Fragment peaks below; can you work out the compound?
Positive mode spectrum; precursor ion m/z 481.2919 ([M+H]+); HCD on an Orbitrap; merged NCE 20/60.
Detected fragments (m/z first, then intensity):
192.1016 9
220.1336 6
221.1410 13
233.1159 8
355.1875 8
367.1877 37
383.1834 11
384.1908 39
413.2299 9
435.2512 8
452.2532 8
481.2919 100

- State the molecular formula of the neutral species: C26H36N6O3
- Canonical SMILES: C1CC(=O)N(C)c2cnc(Nc3ccc(N4CCC(O)CC4)cc3OCC)nc2N1C1CCCC1
- What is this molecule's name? Mps1-IN-2
